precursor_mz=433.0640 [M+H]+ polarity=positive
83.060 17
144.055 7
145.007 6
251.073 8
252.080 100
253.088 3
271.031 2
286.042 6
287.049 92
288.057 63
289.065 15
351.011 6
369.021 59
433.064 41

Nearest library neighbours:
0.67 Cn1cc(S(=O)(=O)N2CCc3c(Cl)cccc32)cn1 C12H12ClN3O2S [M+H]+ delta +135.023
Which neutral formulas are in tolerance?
C18H14ClFN6O2S (-1.0 ppm), C13H18ClFN2O11 (-3.7 ppm), C17H13ClN6O6 (-4.1 ppm); 174 CHNOPSFCl formulas within 5 ppm
Predicted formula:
C18H14ClFN6O2S
Composition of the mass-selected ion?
C18H15ClFN6O2S+
Annotated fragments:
289.065 C14H11ClFN4+, 287.049 C14H9ClFN4+, 83.060 C4H7N2+
Substructure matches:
aniline nitrogen, sulfonamide, benzene ring, pyrazole, aryl fluoride, aryl chloride
What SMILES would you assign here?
c1cc(F)c(Cl)cc1Nc1nc2ccccc2nc1NS(=O)(=O)c1cnn(C)c1
Instrument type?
Orbitrap ID-X
CE:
NCE 20/30/60 merged
